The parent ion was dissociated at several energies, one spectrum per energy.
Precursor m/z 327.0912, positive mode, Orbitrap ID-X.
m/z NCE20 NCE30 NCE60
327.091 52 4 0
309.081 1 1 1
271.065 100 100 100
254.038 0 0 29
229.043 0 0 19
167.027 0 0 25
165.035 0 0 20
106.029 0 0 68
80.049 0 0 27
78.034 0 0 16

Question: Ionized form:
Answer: [M+H]+
Question: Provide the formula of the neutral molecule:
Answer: C16H14N4O2S
Question: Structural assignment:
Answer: CCC(=O)Nc1nc2ccc(NC(=O)c3cccnc3)cc2s1
